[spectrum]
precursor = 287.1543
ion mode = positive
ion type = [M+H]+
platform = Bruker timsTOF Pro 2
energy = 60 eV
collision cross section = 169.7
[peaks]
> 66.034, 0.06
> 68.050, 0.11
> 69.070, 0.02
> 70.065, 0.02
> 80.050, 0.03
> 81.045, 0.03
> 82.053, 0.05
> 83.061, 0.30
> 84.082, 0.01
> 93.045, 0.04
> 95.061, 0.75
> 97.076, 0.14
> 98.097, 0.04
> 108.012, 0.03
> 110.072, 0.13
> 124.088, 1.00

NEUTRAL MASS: 286.1463
PRECURSOR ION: C12H23N4O2S+
FRAGMENTS: 124.088 C6H10N3+, 95.061 C5H7N2+, 83.061 C4H7N2+
FORMULA: C12H22N4O2S
RDBE: 4
GROUPS: sulfonamide; piperidine; pyrazole
SMILES: CC1CCCN(S(=O)(=O)N(C)Cc2cnn(C)c2)C1
